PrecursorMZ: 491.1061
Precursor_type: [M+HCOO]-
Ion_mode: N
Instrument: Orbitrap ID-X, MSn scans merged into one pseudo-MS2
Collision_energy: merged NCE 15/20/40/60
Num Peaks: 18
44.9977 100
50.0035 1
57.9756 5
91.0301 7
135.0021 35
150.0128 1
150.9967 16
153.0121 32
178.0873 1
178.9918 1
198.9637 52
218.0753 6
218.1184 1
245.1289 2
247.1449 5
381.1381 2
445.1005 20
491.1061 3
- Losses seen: CH2O2 (formic acid from the adduct) to 445.1005
- Assigned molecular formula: C20H22N4O4S2
- Putative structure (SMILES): COc1cccc(CNC(=O)C2CCCN(S(=O)(=O)c3cccc4nsnc34)C2)c1
